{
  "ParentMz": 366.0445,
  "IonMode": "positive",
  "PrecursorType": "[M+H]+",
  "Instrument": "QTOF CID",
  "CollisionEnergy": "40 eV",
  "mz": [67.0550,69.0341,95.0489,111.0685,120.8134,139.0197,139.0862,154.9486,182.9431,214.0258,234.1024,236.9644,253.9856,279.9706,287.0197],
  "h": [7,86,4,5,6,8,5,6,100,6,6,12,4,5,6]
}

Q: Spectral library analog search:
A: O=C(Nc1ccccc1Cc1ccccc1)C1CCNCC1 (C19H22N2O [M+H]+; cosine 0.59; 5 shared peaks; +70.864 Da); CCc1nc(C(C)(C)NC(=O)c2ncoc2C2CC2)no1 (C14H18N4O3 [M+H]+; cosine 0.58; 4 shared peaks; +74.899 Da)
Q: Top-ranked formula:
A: C15H16BrN3O3
Q: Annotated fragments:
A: 279.9706 C10H7BrN3O2+; 154.9486 C6H4Br+; 111.0685 C6H9NO+; 69.0341 C4H5O+; 67.0550 C5H7+
Q: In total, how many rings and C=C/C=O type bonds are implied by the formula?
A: 9
Q: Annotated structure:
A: CC1OCCC1C(=O)NCc1noc(-c2cccc(Br)c2)n1
